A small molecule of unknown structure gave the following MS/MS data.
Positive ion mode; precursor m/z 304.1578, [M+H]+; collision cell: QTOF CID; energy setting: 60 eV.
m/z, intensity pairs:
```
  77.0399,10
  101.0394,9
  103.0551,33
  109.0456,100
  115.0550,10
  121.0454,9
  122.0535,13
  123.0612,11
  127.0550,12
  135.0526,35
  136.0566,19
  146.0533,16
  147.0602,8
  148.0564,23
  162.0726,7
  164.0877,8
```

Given [M+H]+, one obtains M = 304.1578 - 1.0073 = 303.1505 Da.
Within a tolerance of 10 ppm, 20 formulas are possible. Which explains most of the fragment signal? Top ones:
C12H19F2N5O2 -0.5 ppm, 70%
C13H23FN3O2P -2.2 ppm, 68%
C15H18FN5O +3.2 ppm, 87%
C14H22FNO5 +7.7 ppm, 52%
C12H22FN5OS -7.9 ppm, 76%
The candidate C15H18FN5O wins on explained fragment intensity; error +3.2 ppm, RDBE 9.
Proposed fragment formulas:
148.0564 C9H7FN+, loss of C6H12N4O
146.0533 C10H7F+, loss of C5H12N5O
136.0566 C8H7FN+, loss of C7H12N4O
127.0550 C7H8FO+, loss of C8H11N5
123.0612 C8H8F+, loss of C7H11N5O
122.0535 C8H7F+, loss of C7H12N5O
109.0456 C7H6F+, loss of C8H13N5O; fluorobenzyl
The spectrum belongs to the C15H18FN5O compound Fc1ccc(C2CN(Cc3nnnn3C3CC3)CCO2)cc1.
